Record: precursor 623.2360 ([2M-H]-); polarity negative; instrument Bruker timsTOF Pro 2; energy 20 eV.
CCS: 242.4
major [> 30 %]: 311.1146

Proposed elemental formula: C16H16N4O3. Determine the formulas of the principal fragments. 311.1146 C16H15N4O3-.
